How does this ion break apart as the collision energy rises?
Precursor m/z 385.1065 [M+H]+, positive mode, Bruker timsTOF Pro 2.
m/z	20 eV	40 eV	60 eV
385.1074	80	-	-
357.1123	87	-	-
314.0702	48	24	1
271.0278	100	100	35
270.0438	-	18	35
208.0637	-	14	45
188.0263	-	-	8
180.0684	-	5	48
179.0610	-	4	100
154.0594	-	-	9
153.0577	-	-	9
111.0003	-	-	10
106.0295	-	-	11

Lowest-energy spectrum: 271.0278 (C14H8ClN2O2+) on top. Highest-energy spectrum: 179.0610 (C12H7N2+) on top.
fragments	357.1123 C18H18ClN4O2+; 314.0702 C16H13ClN3O2+; 271.0278 C14H8ClN2O2+; 270.0438 C14H9ClN3O+; 180.0684 C12H8N2+; 179.0610 C12H7N2+; 111.0003 C6H4Cl+; 106.0295 C6H4NO+
formula	C19H17ClN4O3
smiles	CC1C(=O)NCCN1C(=O)c1cc(-c2ccco2)n(-c2ccc(Cl)cc2)n1
name	4-[1-(4-chlorophenyl)-5-(furan-2-yl)-1H-pyrazole-3-carbonyl]-3-methylpiperazin-2-one
